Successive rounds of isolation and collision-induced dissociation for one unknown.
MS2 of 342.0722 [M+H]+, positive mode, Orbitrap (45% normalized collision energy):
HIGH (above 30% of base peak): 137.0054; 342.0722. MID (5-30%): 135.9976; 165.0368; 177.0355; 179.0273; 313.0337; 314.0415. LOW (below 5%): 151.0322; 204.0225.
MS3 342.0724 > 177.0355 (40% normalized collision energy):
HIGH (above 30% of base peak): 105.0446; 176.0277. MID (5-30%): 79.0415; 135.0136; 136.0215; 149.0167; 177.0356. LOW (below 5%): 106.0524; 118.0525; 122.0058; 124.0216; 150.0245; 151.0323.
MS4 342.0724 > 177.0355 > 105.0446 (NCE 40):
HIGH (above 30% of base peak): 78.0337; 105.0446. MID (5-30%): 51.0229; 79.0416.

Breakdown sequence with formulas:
C17H16N3OS2+ -(C9H9OS)-> C8H7N3S+
Q: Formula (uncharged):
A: C17H15N3OS2
Q: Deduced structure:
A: CCSc1ccc(C(=O)Nc2nc(-c3cccnc3)cs2)cc1
